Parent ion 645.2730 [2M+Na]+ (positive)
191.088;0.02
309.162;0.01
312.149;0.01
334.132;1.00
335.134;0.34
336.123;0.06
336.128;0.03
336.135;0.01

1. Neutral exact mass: 311.1416
2. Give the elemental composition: C13H21N5O2S
3. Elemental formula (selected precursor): C26H42N10NaO4S2+
4. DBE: 6
5. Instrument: Bruker timsTOF Pro 2
6. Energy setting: 40 eV
7. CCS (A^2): 244.2
